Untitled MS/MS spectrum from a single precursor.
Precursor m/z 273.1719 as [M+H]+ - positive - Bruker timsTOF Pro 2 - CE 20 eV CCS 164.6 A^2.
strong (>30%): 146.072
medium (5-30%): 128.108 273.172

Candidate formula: C15H20N4O. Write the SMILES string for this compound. n1cn(-c2ccccc2)c(CNC2COCC2(C)C)n1.
